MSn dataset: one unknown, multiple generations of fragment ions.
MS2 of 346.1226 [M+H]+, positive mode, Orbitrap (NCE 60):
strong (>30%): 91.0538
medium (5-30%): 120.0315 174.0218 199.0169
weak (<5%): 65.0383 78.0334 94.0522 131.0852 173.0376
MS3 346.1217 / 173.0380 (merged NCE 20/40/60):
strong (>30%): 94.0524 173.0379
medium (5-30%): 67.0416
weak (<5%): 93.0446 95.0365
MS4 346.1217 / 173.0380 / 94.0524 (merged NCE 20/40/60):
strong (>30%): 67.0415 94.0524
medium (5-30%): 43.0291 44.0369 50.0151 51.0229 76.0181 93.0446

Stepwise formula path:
C17H20N3O3S+, minus C11H11NO gives C6H9N2O2S+, minus CH3O2S gives C5H6N2+
- Elemental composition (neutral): C17H19N3O3S
- What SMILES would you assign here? CC1(c2ccccc2)CN(C(=O)Nc2ccc(S(C)(=O)=O)cn2)C1
